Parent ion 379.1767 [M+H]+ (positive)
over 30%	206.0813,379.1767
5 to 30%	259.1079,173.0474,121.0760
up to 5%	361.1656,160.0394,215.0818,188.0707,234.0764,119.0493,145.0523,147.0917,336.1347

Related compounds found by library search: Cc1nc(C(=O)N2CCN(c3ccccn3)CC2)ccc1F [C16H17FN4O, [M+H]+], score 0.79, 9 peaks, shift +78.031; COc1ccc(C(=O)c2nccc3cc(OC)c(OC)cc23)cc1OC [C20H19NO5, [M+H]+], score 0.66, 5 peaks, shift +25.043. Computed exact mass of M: 378.1692. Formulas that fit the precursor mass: C21H22N4O3 (+0.6 ppm), C14H22N10OS (-1.2 ppm), C20H27ClN2O3 (-4.2 ppm); 45 CHNOPSFCl formulas within 5 ppm. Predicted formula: C21H22N4O3. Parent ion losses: H2O (water) to 361.1656. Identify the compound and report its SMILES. COc1ccc2nc(C(=O)N3CCN(c4ccccn4)CC3)cc(OC)c2c1. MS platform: Orbitrap ID-X. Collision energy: stepped or merged NCE 20/45/60.
